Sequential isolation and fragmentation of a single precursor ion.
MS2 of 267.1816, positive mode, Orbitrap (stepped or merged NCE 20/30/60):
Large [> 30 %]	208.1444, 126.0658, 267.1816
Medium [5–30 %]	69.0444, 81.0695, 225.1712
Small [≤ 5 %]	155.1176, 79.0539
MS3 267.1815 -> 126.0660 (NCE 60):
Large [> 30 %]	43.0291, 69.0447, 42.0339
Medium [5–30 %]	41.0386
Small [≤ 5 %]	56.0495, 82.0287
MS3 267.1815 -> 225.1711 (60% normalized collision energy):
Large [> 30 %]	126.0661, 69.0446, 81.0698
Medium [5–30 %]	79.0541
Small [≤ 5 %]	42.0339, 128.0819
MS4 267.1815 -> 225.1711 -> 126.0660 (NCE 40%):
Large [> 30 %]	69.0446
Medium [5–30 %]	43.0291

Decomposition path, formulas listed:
C13H23N4O2+ -(C8H15NO)-> C5H8N3O+
C13H23N4O2+ -(C2H2O)-> C11H21N4O+ -(C6H13N)-> C5H8N3O+
Which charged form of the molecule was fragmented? [M+H]+. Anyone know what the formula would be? C13H22N4O2. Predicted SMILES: CC(=O)NC1CCCCC1Cc1nn(C)c(=O)n1C. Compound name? rac-N-[(1R,2R)-2-[(1,4-dimethyl-5-oxo-4,5-dihydro-1H-1,2,4-triazol-3-yl)methyl]cyclohexyl]acetamide.
